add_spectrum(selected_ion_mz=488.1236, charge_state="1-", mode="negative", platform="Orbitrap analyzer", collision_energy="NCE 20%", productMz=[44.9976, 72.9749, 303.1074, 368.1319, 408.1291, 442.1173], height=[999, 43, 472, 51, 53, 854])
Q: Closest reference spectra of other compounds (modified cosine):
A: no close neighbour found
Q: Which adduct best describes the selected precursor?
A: [M+HCOO]-
Q: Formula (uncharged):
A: C21H22FN5OS2
Q: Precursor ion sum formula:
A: C22H23FN5O3S2-
Q: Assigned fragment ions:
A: 442.1173 C21H21FN5OS2-; 303.1074 C15H16FN4S-; 72.9749 C2HOS-
Q: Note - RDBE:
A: 13
Q: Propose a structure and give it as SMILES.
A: C1CN(c2cc(SCC(=O)NCc3cccs3)ncn2)CCN1c1ccccc1F
